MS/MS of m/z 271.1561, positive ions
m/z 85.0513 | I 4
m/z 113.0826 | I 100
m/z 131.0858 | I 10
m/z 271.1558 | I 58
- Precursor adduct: [M+H]+
- Formulas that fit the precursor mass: C7H20ClFN8 (+1.8 ppm), C15H18N4O (+2.8 ppm), C15H26S2 (+4.6 ppm), C9H20F2N4O3 (-5.6 ppm), C8H15FN10 (+8.5 ppm); 16 CHNOPSFCl formulas within 10 ppm
- Formula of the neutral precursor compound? C15H18N4O
- Which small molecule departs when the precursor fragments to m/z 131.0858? C5H8N4O
- Which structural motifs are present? amide, benzene ring
- 2D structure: CCn1cnnc1NC(=O)Cc1ccc2c(c1)CCC2
- Instrument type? Bruker timsTOF Pro 2
- Collision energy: 20 eV
- Collision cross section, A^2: 162.1
